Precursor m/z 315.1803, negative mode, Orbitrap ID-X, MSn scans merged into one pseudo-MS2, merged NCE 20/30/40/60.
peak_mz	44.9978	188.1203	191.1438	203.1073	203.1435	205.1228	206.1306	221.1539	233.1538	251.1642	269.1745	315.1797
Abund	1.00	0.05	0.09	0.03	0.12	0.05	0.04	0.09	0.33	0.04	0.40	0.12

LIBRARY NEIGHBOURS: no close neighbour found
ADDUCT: [M+HCOO]-
CANDIDATE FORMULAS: C16H27FS (+1.3 ppm), C8H23FN6O3 (+2.0 ppm), C15H26O4 (-3.7 ppm)
FORMULA: C15H26O4
NEUTRAL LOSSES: CH2O2 (formic acid from the adduct) to 269.1745
RDBE: 3
CLASS: Organooxygen compounds / Alcohols and polyols
NP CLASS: Terpenoids > Sesquiterpenoids
SMILES: CC1(C)CCCC2(C)C1C(O)C=C(CO)C2(O)CO
NAME: 12-Hydroxy-6-epi-albrassitriol
MAIN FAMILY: Trichocomaceae
